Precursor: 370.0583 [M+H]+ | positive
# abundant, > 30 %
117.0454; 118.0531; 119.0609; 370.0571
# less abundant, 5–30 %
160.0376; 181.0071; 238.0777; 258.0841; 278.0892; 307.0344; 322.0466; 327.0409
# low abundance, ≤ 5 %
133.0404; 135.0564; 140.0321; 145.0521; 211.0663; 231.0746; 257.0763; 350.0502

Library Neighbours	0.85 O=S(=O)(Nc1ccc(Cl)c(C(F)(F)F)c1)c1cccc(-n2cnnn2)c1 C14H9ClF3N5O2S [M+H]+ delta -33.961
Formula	C14H10F3N5O2S
Rdbe	11
Groups	aniline nitrogen; sulfonamide; benzene ring; trifluoromethyl
Smiles	O=S(=O)(Nc1cccc(C(F)(F)F)c1)c1cccc(-n2cnnn2)c1
Instrument	Bruker timsTOF Pro 2
Collision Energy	20 eV
Ccs	176.7
